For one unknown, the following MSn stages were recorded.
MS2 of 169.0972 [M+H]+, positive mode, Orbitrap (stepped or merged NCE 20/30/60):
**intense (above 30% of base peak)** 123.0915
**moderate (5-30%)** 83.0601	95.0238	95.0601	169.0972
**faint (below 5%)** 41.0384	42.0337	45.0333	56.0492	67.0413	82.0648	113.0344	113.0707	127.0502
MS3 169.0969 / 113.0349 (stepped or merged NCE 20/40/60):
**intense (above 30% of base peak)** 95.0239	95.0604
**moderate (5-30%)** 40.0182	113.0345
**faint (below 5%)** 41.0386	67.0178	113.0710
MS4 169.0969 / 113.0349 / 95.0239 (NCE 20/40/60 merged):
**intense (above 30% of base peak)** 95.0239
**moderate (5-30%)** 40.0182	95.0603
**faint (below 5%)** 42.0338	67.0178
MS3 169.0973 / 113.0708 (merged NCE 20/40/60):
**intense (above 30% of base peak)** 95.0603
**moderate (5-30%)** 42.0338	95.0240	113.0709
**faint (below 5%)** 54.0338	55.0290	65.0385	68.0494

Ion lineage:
C8H13N2O2+, minus C4H8 gives C4H5N2O2+, minus H2O gives C4H3N2O+
C8H13N2O2+, minus C3H4O gives C5H9N2O+
1. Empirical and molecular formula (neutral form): C8H12N2O2
2. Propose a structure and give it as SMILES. c1cnn(C(CC)C(=O)O)c1C
3. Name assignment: 2-(5-methyl-1H-pyrazol-1-yl)butanoic acid
